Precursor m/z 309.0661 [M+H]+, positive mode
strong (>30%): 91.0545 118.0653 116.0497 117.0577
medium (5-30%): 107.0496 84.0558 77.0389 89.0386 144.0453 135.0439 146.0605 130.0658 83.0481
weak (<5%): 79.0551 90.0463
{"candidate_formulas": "C12H10ClFN6O (-0.1 ppm), C12H12N4O4S (+2.9 ppm), C9H18F2O5S2 (+8.0 ppm), C8H16Cl2F2N4O2 (-9.8 ppm); 75 CHNOPSFCl formulas within 10 ppm", "formula": "C12H12N4O4S", "diagnostic_ions": "91.0545 = benzyl/tropylium, 77.0389 = phenyl", "rdbe": "9", "smiles": "Cn1nncc1S(=O)(=O)N1CCc2cc(C(=O)O)ccc21", "instrument": "Bruker timsTOF Pro 2", "collision_energy": "60 eV"}
